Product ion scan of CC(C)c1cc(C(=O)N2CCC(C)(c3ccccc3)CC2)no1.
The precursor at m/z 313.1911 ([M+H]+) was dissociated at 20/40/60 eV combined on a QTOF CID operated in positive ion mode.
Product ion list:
# Big peaks (>30%)
117.0703 [C9H9+]; 313.1923 [C19H25N2O2+]
# Mid-size peaks (5-30%)
91.0546 [C7H7+]; 105.0702 [C8H9+]; 115.0545 [C9H7+]; 131.0860 [C10H11+]; 138.0556 [C7H8NO2+]; 145.0650; 159.1169 [C12H15+]; 160.1130 [C11H14N+]; 202.1232 [C13H16NO+]
# Small peaks (<5%)
103.0547 [C8H7+]
Collision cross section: 180.1
